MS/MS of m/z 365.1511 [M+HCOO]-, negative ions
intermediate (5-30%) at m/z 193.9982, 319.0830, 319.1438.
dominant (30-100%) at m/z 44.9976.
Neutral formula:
C20H20N2O2
Fragmentation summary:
319.1438 C20H19N2O2-
In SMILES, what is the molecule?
Cc1ccccc1CNC(=O)CCc1conc1-c1ccccc1
What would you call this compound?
N-[(2-METHYLPHENYL)METHYL]-3-(3-PHENYL-1,2-OXAZOL-4-YL)PROPANAMIDE
Which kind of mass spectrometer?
Orbitrap ID-X
Energy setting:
merged NCE 15/20/60
